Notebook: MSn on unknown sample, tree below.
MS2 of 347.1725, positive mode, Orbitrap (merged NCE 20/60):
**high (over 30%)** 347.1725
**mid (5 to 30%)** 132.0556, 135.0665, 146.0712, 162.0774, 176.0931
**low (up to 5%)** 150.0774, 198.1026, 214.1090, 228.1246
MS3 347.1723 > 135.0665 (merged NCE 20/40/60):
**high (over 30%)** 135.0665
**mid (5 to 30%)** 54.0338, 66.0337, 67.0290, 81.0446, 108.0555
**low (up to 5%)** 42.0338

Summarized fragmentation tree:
C18H19N8+ -(C12H12N4)-> C6H7N4+
- Adduct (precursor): [M+H]+
- Molecular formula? C18H18N8
- Suggested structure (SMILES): Cn1cnc2c(N3CC4CN(c5ncccc5C#N)CC4C3)ncnc21
